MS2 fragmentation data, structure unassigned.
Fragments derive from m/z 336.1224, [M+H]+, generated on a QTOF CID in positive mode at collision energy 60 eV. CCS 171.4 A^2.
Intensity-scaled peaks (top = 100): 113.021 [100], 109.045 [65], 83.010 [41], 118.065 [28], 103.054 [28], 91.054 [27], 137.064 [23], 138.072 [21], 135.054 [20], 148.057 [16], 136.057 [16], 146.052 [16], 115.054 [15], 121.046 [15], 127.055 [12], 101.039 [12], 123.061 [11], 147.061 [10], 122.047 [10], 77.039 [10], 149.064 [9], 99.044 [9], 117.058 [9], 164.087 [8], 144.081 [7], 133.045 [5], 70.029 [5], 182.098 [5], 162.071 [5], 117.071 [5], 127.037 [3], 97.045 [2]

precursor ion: C15H18F4NO3+
formula: C15H17F4NO3
smiles: O=C(CCOCC(F)(F)F)N1CCOC(c2ccccc2F)C1
name: 1-[2-(2-fluorophenyl)morpholin-4-yl]-3-(2,2,2-trifluoroethoxy)propan-1-one
